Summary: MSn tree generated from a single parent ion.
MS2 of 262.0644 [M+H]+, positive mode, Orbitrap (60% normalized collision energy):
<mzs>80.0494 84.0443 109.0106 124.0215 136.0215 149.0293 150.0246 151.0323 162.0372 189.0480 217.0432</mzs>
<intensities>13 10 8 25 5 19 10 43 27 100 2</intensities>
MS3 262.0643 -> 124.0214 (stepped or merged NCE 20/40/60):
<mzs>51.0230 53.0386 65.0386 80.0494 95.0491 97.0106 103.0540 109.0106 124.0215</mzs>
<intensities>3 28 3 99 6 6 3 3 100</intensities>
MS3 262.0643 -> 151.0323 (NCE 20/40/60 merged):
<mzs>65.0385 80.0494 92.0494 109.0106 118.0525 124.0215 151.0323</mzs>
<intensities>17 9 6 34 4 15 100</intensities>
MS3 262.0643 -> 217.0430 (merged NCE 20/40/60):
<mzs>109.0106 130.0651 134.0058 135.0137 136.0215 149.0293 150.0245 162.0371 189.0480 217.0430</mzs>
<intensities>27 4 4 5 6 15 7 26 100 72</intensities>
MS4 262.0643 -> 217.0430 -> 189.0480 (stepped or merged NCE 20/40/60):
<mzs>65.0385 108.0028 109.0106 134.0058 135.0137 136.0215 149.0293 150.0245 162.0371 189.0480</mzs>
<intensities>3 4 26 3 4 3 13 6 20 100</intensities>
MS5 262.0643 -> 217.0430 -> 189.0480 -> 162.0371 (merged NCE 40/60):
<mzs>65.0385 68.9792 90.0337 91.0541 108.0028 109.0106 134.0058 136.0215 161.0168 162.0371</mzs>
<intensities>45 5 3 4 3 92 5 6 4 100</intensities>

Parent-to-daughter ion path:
C12H12N3O2S+ -(C5H5NO2)-> C7H7N2S+
C12H12N3O2S+ -(CH3NO)-> C11H9N2OS+ -(CO)-> C10H9N2S+ -(CHN)-> C9H8NS+
Formula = C12H11N3O2S
Smiles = O=C1CCC(Nc2nc3ccccc3s2)C(=O)N1
